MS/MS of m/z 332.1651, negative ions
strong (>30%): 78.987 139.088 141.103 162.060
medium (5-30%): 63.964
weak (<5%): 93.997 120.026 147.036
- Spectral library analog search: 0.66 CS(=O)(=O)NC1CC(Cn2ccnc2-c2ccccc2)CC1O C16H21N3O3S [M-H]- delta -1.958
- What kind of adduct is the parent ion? [M-H]-
- Which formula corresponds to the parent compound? C14H27N3O4S
- Annotate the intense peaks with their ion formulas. 162.060 C6H12NO2S-; 141.103 C7H13N2O-; 139.088 C7H11N2O-; 93.997 CH4NO2S-; 78.987 CH3O2S-; 63.964 O2S-
- Total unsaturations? 3
- What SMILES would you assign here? CC(=O)NC1CCCN(C(=O)C(CC(C)C)NS(C)(=O)=O)C1
- Instrument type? Bruker timsTOF Pro 2
- CE: 40 eV
- CCS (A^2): 176.7
